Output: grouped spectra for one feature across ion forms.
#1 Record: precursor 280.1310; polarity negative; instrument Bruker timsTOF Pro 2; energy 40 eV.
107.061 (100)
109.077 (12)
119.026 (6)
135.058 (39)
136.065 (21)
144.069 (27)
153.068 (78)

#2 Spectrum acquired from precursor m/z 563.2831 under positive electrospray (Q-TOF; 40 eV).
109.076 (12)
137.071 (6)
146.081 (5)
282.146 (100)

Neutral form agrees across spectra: 281.1383 from 280.1310 as [M-H]-; 281.1379 from 563.2831 as [2M+H]+.
Neutral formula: C13H19N3O4. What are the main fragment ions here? from the [2M+H]+ precursor, 282.146 C13H20N3O4+; 146.081 C6H12NO3+; 137.071 C7H9N2O+; 109.076 C6H9N2+. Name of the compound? 2-{4-[2-(3,5-dimethyl-1H-pyrazol-4-yl)acetyl]morpholin-2-yl}acetic acid. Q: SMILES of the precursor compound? Cc1n[nH]c(C)c1CC(=O)N1CCOC(CC(=O)O)C1.
